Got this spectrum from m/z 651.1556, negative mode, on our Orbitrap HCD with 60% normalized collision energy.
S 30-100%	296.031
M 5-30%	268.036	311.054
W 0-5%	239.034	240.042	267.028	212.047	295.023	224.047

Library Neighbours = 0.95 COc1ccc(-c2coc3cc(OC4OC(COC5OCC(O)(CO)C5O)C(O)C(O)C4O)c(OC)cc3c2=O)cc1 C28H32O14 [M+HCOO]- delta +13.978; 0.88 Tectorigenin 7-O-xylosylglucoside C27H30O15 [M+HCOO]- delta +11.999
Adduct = [M+HCOO]-
Formula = C28H30O15
Smiles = C1(O)(CO)COC(OCC2OC(Oc3cc4occ(-c5ccc6c(c5)OCO6)c(=O)c4cc3OC)C(O)C(O)C2O)C1O
